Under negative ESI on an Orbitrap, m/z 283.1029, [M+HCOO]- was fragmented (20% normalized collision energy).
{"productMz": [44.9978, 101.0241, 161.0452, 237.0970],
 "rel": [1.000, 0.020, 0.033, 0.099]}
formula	C9H18O7
precursor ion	C10H19O9-
smiles	C1(O)C(CO)OC(OCC(C)O)C(O)C1O
